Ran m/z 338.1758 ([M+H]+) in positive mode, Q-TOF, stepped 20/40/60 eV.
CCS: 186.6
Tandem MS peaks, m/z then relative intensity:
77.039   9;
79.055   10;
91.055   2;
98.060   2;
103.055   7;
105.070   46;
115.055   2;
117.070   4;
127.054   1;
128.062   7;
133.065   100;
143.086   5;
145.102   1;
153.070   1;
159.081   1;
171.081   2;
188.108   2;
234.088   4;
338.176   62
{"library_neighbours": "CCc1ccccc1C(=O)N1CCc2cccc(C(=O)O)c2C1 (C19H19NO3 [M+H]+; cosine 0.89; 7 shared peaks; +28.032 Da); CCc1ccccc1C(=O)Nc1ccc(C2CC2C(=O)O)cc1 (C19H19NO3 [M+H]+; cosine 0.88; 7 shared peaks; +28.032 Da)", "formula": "C21H23NO3", "smiles": "O=C(O)c1ccccc1C1CCN(C(=O)c2ccc(C)c(C)c2)CC1"}
